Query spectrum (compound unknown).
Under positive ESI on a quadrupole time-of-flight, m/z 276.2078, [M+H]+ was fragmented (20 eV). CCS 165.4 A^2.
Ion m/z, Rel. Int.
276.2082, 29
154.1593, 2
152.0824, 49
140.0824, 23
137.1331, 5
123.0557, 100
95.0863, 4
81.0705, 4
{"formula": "C16H25N3O", "smiles": "Cc1[nH]nc(C(=O)N2CC3(CCCC3)C2C(C)C)c1C"}
